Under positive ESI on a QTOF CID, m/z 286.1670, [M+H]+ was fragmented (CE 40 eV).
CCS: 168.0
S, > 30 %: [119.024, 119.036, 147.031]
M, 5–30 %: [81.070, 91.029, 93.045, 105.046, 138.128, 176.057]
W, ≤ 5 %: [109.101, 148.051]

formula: C15H19N5O
groups: amide; pyridine; pyrrolidine
smiles: CC1(C)CN(C(=O)c2ccc3[nH]nnc3n2)C2CCCC21
